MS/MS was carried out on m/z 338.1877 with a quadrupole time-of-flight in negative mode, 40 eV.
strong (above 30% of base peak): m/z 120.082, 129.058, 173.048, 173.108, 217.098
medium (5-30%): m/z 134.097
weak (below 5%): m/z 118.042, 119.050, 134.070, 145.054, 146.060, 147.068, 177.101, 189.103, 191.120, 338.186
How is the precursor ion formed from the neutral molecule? [M-H]-
What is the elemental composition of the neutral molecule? C20H25N3O2
Key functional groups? amide; tertiary amine; benzene ring
Compound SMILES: CCc1ccccc1NC(=O)CNC(=O)c1ccc(CN(C)C)cc1
